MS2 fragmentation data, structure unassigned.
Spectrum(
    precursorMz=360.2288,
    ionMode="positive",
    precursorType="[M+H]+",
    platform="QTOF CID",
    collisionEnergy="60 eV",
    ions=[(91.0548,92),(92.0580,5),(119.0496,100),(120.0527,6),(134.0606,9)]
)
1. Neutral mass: 359.2209
2. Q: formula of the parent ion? C20H30N3O3+
3. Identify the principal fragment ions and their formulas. 134.0606 C8H8NO+; 119.0496 C8H7O+; 91.0548 C7H7+
4. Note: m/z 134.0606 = C8H8NO+
5. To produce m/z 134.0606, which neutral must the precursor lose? C12H22N2O2
6. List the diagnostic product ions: 91.0548 = benzyl/tropylium
7. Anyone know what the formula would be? C20H29N3O3
8. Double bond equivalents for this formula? 8
9. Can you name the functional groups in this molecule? amide, alcohol, tertiary amine, benzene ring, piperidine
10. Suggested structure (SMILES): NC(=O)CC1(O)CCCN(Cc2cccc(C(=O)N3CCCCC3)c2)C1
